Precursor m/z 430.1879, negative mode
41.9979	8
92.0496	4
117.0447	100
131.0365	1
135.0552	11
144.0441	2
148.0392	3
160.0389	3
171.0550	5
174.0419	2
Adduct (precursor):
[M-H]-
Top-ranked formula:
C24H25N5O3
Annotate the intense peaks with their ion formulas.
41.9979 CNO-
Can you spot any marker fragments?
41.9979 = cyanate
Translate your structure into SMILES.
c1(CN2CCC(NC(=O)CC3NC(=O)c4ccccc4NC3=O)CC2)ccc(C#N)cc1
Instrument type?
Orbitrap ID-X
Which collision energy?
60% (normalized)
